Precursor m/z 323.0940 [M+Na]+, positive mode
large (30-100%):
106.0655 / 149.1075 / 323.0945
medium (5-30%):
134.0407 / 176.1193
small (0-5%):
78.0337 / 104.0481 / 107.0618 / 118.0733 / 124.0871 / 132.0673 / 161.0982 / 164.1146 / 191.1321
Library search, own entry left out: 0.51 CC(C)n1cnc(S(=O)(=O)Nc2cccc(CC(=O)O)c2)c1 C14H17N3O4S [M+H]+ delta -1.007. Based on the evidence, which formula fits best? C15H16N4OS. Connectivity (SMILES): CC(c1ccccn1)N(C)Cc1nnc(-c2cccs2)o1. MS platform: Bruker timsTOF Pro 2. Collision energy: stepped 20/40/60 eV. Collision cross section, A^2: 177.0.
